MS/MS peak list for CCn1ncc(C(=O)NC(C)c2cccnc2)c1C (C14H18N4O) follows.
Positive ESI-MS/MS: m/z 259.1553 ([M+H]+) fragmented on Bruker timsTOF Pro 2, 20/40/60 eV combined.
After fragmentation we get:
80.0501 4 C5H6N+
82.0296 2
106.0658 13 C7H8N+
109.0401 61 C5H5N2O+
137.0717 66 C7H9N2O+
241.1451 3 C14H17N4+
259.1558 100 C14H19N4O+
